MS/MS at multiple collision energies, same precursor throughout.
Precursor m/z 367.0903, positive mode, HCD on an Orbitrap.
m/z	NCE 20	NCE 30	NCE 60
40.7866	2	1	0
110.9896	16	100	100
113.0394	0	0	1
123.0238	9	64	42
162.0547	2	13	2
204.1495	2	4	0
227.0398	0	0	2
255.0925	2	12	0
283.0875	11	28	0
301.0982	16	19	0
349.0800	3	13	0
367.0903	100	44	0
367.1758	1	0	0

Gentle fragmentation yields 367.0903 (C20H16FN2O2S+) as the main ion, while stronger fragmentation makes 110.9896 (C5H3OS+) the main ion.
Q: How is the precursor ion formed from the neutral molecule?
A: [M+H]+
Q: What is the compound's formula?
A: C20H15FN2O2S
Q: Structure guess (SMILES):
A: O=C(Nc1ccc2c(c1)N(C(=O)c1cccs1)CC2)c1ccc(F)cc1
